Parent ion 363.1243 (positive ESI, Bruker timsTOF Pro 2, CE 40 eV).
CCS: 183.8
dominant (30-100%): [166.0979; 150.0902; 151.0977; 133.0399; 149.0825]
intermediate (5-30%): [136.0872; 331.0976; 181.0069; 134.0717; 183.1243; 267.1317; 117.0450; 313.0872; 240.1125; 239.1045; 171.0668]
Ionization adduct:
[M+H]+
Give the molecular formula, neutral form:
C15H18N6O3S
Resolved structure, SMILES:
c12nc(COC)nn1CCCC2NS(=O)(=O)c1c[nH]c2ncccc12
